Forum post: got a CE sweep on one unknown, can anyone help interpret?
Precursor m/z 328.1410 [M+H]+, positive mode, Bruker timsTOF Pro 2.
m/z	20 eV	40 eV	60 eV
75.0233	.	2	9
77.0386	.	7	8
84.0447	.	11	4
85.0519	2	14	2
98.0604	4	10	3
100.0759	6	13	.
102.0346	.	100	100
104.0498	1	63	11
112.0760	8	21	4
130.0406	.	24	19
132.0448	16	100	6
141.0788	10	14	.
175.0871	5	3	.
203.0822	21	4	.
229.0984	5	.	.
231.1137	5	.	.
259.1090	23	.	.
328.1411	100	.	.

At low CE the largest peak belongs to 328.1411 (C16H18N5O3+); by high CE, 102.0346 (C7H4N+) is largest.
1. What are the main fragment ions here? 259.1090 C14H15N2O3+, 203.0822 C11H11N2O2+, 141.0788 C5H9N4O+, 132.0448 C8H6NO+, 112.0760 C6H10NO+, 104.0498 C7H6N+, 102.0346 C7H4N+, 100.0759 C5H10NO+
2. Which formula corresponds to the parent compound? C16H17N5O3
3. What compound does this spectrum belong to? 4-(2-oxo-2-{2-[(1H-1,2,3-triazol-1-yl)methyl]morpholin-4-yl}ethoxy)benzonitrile
4. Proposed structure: N#Cc1ccc(OCC(=O)N2CCOC(Cn3ccnn3)C2)cc1
